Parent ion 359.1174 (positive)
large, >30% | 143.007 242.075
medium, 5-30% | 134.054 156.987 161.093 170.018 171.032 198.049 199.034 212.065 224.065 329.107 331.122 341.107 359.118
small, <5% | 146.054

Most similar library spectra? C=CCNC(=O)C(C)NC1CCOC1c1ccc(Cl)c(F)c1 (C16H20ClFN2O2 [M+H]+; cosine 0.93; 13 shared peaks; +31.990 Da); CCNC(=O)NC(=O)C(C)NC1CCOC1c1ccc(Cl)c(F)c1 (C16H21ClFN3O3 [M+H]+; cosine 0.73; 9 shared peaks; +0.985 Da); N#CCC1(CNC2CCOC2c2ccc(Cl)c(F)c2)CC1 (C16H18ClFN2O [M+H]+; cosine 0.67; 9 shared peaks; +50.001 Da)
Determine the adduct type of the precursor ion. [M+H]+
Give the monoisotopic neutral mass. 358.1096
Candidate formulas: C16H20ClFN2O4 (+1.6 ppm), C13H21ClF2N2O5 (-1.6 ppm), C10H20F5N2O4P (+5.7 ppm), C9H14F4N8O3 (-6.6 ppm), C13H24ClFN2O4S (-7.8 ppm); 103 CHNOPSFCl formulas within 10 ppm
Write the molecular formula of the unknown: C16H20ClFN2O4
Give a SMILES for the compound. COC(=O)CNC(=O)C(C)NC1CCOC1c1ccc(Cl)c(F)c1
MS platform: Bruker timsTOF Pro 2
Collision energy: stepped 20/40/60 eV
CCS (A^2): 184.8
